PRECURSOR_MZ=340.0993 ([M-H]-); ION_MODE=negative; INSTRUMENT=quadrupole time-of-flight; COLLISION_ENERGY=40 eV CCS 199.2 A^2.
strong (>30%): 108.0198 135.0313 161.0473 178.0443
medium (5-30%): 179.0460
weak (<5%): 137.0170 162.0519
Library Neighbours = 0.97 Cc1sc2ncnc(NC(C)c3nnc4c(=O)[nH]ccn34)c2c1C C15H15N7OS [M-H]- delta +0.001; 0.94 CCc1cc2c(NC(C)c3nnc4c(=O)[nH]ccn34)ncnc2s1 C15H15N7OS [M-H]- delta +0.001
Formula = C15H15N7OS
Fragments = 178.0443 C8H8N3S-, 161.0473 C7H5N4O-, 135.0313 C5H3N4O-
Smiles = Cc1nc(NC(C)c2nnc3c(=O)[nH]ccn23)c2c(C)csc2n1
